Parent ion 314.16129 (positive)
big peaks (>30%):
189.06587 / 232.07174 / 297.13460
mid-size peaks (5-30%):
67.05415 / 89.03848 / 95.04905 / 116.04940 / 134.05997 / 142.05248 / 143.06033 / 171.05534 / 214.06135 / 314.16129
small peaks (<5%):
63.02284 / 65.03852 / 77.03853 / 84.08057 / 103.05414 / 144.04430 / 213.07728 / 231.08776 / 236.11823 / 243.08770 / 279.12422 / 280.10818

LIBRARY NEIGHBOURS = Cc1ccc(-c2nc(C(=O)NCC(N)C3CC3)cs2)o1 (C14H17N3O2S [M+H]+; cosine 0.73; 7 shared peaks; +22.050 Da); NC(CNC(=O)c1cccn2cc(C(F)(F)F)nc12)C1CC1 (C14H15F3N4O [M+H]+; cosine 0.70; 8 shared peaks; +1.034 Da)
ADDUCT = [M+H]+
CANDIDATE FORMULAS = C16H19N5O2 (+0.4 ppm), C13H28FNO2S2 (-1.7 ppm), C16H27NOS2 (+1.9 ppm), C11H22F3N5S (-2.5 ppm), C11H20ClN9 (+3.2 ppm); 13 CHNOPSFCl formulas within 5 ppm
FORMULA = C16H19N5O2
PRECURSOR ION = C16H20N5O2+
FRAGMENTS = 297.13460 C16H17N4O2+; 214.06135 C11H8N3O2+; 171.05534 C10H7N2O+; 143.06033 C9H7N2+; 67.05415 C5H7+
SMILES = NC(=O)c1cc(C(=O)NCC(N)C2CC2)nn1-c1ccccc1
INSTRUMENT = Orbitrap ID-X, MSn scans merged into one pseudo-MS2
COLLISION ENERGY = merged NCE 15/20/40/60
